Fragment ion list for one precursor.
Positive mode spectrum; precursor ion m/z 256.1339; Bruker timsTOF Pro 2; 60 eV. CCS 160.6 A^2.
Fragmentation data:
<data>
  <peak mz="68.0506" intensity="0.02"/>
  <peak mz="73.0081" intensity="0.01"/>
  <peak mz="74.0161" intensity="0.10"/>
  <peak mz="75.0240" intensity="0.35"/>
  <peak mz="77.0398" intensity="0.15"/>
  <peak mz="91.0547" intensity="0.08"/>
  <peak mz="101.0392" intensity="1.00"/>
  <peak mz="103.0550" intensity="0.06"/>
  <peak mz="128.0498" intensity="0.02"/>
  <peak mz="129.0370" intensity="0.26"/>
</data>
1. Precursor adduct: [M+H]+
2. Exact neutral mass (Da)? 255.1259
3. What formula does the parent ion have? C16H18NO2+
4. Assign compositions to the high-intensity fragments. 101.0392 C8H5+; 77.0398 C6H5+; 75.0240 C6H3+
5. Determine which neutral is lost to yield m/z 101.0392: C8H13NO2
6. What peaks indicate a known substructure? 77.0398 = phenyl
7. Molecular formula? C16H17NO2
8. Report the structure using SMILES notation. C#Cc1ccc(C(=O)N2C3CCC2CC(O)C3)cc1
